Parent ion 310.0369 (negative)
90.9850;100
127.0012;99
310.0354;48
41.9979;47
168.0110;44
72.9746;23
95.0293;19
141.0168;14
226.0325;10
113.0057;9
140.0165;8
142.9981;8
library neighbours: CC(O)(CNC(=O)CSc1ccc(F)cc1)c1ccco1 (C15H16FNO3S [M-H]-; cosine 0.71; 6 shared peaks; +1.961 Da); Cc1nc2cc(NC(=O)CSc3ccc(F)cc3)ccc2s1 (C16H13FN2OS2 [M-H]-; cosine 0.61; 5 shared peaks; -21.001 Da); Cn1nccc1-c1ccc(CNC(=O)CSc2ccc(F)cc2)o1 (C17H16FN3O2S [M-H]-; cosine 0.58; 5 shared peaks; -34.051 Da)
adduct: [M-H]-
candidate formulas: C17H13NOS2 (+1.0 ppm), C10H10F4N3O2P (-1.6 ppm), C14H14FNO2S2 (-2.6 ppm), C8H13F4NO5S (-2.8 ppm), C8H14ClN5O4S (-4.3 ppm); 33 CHNOPSFCl formulas within 5 ppm
formula: C14H14FNO2S2
fragments: 168.0110 C7H6NO2S-, 127.0012 C6H4FS-, 41.9979 CNO-
smiles: O=C(CSc1ccc(F)cc1)NCC(O)c1ccsc1
instrument: Orbitrap ID-X
collision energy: stepped or merged NCE 15/20/60
